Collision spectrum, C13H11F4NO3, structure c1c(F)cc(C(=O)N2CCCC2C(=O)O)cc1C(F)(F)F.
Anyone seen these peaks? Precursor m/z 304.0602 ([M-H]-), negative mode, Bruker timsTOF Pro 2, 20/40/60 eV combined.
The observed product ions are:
strong (>30%): 163.0177 200.0522 220.0583 240.0643 260.0708 304.0611
medium (5-30%): 92.9966 143.0115 172.0200 180.0448
weak (<5%): 152.0500 172.0568 212.0330 232.0388
